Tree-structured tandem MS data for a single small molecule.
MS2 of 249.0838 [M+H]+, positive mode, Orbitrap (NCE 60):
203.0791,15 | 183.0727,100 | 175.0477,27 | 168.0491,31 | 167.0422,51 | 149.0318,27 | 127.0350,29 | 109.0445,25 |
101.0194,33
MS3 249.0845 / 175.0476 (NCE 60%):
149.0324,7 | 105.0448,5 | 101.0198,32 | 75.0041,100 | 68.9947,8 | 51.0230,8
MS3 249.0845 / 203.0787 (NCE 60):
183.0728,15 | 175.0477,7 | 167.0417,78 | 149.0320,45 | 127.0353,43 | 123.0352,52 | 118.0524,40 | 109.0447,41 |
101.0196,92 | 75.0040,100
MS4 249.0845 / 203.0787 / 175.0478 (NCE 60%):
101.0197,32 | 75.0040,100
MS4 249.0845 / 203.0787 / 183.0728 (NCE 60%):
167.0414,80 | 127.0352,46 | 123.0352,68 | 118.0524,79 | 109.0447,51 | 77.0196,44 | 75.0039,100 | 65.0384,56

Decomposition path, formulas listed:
C10H12F3N2O2+, minus C3H6O2 gives C7H6F3N2+
C10H12F3N2O2+, minus CH2O2 gives C9H10F3N2+, minus C2H4 gives C7H6F3N2+
C10H12F3N2O2+, minus CH2O2 gives C9H10F3N2+, minus FH gives C9H9F2N2+
1. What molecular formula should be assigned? C10H11F3N2O2
2. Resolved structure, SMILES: FC(F)(F)c1cc(C2CC2)n(C(C)C(=O)O)n1
